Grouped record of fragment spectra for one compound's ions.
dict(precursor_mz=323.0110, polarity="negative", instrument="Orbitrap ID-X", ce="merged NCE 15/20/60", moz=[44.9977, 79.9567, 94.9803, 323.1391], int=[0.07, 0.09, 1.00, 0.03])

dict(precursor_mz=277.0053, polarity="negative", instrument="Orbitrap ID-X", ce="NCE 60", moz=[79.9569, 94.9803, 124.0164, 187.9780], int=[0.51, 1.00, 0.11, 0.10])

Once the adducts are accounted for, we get 278.0128 from 323.0110 as [M+HCOO]-, 278.0126 from 277.0053 as [M-H]-.
{"formula": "C6H14O8S2", "fragments": "from the [M+HCOO]- precursor, 94.9803 CH3O3S-, 79.9567 O3S-", "smiles": "CS(=O)(=O)OCC(O)C(O)COS(C)(=O)=O", "name": "Treosulfan"}
